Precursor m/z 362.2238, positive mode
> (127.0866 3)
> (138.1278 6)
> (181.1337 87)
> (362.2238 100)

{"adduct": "[M+H]+", "neutral_mass": "361.2166", "formula": "C20H28FN3O2", "fragments": "181.1337 C10H17N2O+; 138.1278 C9H16N+", "smiles": "O=C(NC1CCN(CC2CC2)CC1)N1CCOC(c2cccc(F)c2)C1", "instrument": "Orbitrap ID-X", "collision_energy": "20% (normalized)"}
